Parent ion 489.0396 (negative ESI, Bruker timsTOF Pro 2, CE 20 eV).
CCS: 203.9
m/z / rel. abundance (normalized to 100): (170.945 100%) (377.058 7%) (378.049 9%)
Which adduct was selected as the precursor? [M+HCOO]-
Elemental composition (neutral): C19H17BrN4O4
Predicted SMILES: c1ccn(-c2cccc(C(=O)NCC(Oc3ccc(Br)cc3)C(=O)OC)n2)n1
Proper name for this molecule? methyl 2-(4-bromophenoxy)-3-{[6-(1H-pyrazol-1-yl)pyridin-2-yl]formamido}propanoate
